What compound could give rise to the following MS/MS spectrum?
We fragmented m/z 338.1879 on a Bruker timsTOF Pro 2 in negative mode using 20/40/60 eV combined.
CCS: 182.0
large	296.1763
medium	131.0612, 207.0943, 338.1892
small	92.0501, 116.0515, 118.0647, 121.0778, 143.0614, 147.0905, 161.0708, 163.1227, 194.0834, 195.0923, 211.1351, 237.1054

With [M-H]- as the ion type, we get M = 338.1879 + 1.0073 = 339.1952.
Filtering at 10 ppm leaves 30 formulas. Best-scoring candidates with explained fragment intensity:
C20H25N3O2 +1.5 ppm, 99%
C17H26FN3O3 -1.9 ppm, 98%
C13H22FN9O +6.0 ppm, 98%
Selected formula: C20H25N3O2 (error +1.5 ppm, RDBE 10).
Main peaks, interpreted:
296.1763 C18H22N3O-, loss of ketene (C2H2O)
207.0943 C14H11N2-, loss of C6H13NO2
163.1227 C10H15N2-, loss of C10H9NO2
161.0708 C9H9N2O-, loss of C11H15NO
131.0612 C8H7N2-, loss of C12H17NO2
121.0778 C7H9N2-, loss of C13H15NO2
Record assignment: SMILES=CC(=O)Nc1ccc(C)cc1NCC(=O)N(c1ccccc1)C(C)C; formula=C20H25N3O2
